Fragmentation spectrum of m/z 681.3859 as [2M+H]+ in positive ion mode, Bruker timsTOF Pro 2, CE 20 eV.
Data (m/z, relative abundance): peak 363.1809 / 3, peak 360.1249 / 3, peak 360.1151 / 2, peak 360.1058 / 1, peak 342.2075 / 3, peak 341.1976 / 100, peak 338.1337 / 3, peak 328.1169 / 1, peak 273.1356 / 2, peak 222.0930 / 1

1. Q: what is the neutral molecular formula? C19H24N4O2
2. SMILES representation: C1(Oc2ccccc2C(=O)N2CCCC(n3cncn3)C2)CCCC1
